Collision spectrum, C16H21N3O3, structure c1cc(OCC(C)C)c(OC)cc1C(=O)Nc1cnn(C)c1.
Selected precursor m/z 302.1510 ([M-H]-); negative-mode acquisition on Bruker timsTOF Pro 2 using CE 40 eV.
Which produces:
m/e;Abund;Annotation
105.0223;9;
107.0144;73;
122.0381;100;
150.0309;14;
158.0402;3;
159.0536;4;
164.0835;4;
171.0411;17;
171.0445;19;C11H7O2-
174.0666;6;
187.0268;5;
229.0460;17;
229.0521;4;
230.0559;79;C11H8N3O3-
230.0610;43;
244.0758;25;
